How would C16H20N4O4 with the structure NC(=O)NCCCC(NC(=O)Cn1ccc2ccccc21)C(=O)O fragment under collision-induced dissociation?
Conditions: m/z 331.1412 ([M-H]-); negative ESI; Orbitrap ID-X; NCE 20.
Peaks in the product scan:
MZ = np.array([331.1387, 314.1123, 288.1331, 271.1068, 244.1436, 174.0869, 131.0815, 41.9979])
ab = np.array([0.11, 0.04, 1.00, 0.02, 0.06, 0.19, 0.18, 0.02])
ann = ["C16H19N4O4-", "C16H16N3O4-", "C15H18N3O3-", "C15H15N2O3-", "C14H18N3O-", "C6H12N3O3-", "C5H11N2O2-", "CNO-"]
